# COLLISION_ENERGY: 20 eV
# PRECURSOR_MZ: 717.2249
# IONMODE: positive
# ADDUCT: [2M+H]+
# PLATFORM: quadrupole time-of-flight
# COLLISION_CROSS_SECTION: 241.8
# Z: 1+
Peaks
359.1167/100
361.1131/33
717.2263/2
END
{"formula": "C19H19ClN2O3"}
